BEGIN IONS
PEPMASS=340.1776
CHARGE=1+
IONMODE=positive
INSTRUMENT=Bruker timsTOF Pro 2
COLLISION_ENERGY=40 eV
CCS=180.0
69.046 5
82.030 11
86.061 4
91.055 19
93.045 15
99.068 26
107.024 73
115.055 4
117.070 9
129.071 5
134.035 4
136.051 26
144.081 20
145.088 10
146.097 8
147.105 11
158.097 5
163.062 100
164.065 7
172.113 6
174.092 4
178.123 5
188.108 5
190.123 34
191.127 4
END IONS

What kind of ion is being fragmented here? [M+H]+. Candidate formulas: C10H23ClFN9O (+1.5 ppm), C18H21N5O2 (+2.4 ppm), C15H25N5O2S (-7.6 ppm), C15H22F5N3 (-9.0 ppm); 33 CHNOPSFCl formulas within 10 ppm. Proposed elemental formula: C18H21N5O2. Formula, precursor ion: C18H22N5O2+. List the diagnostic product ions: 91.055 = benzyl/tropylium. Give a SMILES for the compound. c1ccccc1C1C(CNc2ncnc3onc(C)c23)OCCN1C. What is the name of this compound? 3-methyl-N-{[(2S,3S)-4-methyl-3-phenylmorpholin-2-yl]methyl}-[1,2]oxazolo[5,4-d]pyrimidin-4-amine.
